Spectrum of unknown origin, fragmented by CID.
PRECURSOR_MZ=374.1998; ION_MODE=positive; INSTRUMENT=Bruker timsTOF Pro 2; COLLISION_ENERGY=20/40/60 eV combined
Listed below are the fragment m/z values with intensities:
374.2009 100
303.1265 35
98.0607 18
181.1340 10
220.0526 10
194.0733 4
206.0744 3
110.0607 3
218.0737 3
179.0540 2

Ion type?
[M+H]+
Theoretical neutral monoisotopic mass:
373.1914
Molecular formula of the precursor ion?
C19H25FN5O2+
Exercise: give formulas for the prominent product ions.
303.1265 C15H16FN4O2+, 181.1340 C10H17N2O+, 98.0607 C5H8NO+
m/z 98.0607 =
C5H8NO+
Name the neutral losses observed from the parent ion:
C4H9N (pyrrolidine) to 303.1265
Proposed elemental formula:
C19H24FN5O2
Structure, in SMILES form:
COc1ccc2c(NC3CCCN(C(=O)N4CCCC4)C3)ncnc2c1F
